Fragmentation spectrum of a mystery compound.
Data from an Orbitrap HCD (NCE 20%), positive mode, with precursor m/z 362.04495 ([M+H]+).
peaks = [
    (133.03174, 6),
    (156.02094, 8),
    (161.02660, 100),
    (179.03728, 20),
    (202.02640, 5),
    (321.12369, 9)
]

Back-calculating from [M+H]+, 362.04495 - 1.0073 yields a neutral mass of 361.0377 Da.
Of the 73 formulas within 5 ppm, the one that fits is C14H16ClNO6S (-2.8 ppm, RDBE 7).
Explained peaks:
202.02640 C8H9ClNO3+, loss of C6H8O3S
161.02660 C6H9O3S+, loss of C8H8ClNO3
156.02094 C7H7ClNO+, loss of C7H10O5S
133.03174 C5H9O2S+, loss of C9H8ClNO4
Explained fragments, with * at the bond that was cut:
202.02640 *Nc1ccc(OCC(=O)O)c(Cl)c1
161.02660 *C(=O)CC1CCS(=O)(=O)C1
156.02094 *COc1ccc(N*)cc1Cl
133.03174 *CC1CCS(=O)(=O)C1
Verdict: 2-{2-chloro-4-[2-(1,1-dioxo-1lambda6-thiolan-3-yl)acetamido]phenoxy}acetic acid, formula C14H16ClNO6S, SMILES O=C(O)COc1ccc(NC(=O)CC2CCS(=O)(=O)C2)cc1Cl.
